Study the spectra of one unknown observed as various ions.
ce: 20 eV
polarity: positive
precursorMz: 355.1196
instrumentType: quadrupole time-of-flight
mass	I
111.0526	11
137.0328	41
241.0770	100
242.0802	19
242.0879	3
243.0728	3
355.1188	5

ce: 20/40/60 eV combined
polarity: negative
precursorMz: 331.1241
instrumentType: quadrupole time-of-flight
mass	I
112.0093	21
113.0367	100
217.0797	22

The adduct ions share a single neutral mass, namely 332.1304 from 355.1196 as [M+Na]+, 332.1314 from 331.1241 as [M-H]-.
formula: C16H20N4O2S
fragments: from the [M-H]- precursor, 217.0797 C12H13N2S-; 113.0367 C4H5N2O2-; 112.0093 C4H4N2S-
name: N-methyl-2-[({4-methyl-5-[(3-methylphenyl)methyl]-1,3-thiazol-2-yl}carbamoyl)amino]acetamide
smiles: C(c1cccc(C)c1)c1sc(NC(=O)NCC(=O)NC)nc1C
